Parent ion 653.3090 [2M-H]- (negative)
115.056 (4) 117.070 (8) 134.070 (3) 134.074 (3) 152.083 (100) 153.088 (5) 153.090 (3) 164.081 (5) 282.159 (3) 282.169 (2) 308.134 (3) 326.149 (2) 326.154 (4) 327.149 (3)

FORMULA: C18H21N3O3
SMILES: CCCc1cc(C(=O)N2CC(C(=O)O)C(c3ccccc3)C2)[nH]n1
INSTRUMENT: Bruker timsTOF Pro 2
COLLISION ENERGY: 60 eV
CCS: 259.4
